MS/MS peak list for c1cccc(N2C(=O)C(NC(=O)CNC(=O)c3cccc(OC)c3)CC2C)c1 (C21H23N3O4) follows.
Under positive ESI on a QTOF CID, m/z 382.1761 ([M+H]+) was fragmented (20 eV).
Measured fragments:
120.082 (10, C8H10N+), 135.045 (10, C8H7O2+), 164.071 (4, C9H10NO2+), 191.119 (100, C11H15N2O+), 192.066 (14, C10H10NO3+), 364.166 (7, C21H22N3O3+), 382.177 (5, C21H24N3O4+)
Ion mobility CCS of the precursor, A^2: 196.6
